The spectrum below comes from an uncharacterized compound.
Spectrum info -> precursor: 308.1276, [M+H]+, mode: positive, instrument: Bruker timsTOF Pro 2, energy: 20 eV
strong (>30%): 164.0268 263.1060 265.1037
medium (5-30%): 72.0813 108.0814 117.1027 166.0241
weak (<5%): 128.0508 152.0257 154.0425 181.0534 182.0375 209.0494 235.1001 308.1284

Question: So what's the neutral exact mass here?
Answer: 307.1200
Question: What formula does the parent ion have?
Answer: C14H19ClN5O+
Question: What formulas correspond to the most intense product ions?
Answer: 263.1060 C13H16ClN4+; 117.1027 C5H13N2O+; 72.0813 C4H10N+
Question: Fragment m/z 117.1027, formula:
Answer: C5H13N2O+
Question: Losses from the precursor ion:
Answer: CH3NO (formamide (or NH3 + CO)) to 263.1060
Question: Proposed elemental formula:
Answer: C14H18ClN5O
Question: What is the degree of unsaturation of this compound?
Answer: 8
Question: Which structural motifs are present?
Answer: amide, secondary amine, benzene ring, aryl chloride
Question: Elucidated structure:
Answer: CCC(C)(NCc1cn(-c2ccc(Cl)cc2)nn1)C(N)=O
